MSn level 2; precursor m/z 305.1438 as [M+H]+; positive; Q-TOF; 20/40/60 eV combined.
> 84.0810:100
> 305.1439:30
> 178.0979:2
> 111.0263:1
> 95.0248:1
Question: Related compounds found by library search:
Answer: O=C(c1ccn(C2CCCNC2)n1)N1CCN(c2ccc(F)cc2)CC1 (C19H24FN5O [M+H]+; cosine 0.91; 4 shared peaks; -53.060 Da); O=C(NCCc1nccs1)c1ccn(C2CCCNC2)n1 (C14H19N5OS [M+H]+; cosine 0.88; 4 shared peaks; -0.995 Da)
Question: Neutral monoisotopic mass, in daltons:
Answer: 304.1358
Question: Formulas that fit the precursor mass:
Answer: C15H20N4OS (+2.4 ppm), C13H22FN2O3P (+4.3 ppm), C12H18F2N4O3 (+6.0 ppm), C15H17FN4O2 (+9.8 ppm); 32 CHNOPSFCl formulas within 10 ppm
Question: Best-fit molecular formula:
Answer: C15H20N4OS
Question: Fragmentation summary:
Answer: 84.0810 C5H10N+
Question: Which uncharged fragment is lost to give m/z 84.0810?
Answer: C10H11N3OS
Question: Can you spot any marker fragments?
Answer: 84.0810 = tetrahydropyridinium (piperidine type)
Question: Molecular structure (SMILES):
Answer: O=C(NCCc1ccsc1)c1ccn(C2CCCNC2)n1
